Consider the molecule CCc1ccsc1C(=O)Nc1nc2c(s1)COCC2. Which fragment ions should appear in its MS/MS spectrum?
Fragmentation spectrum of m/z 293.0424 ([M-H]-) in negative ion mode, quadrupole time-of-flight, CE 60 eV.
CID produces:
质荷比	相对强度
150.998	100
125.018	55
179.030	10
179.026	8
81.978	3
91.030	3
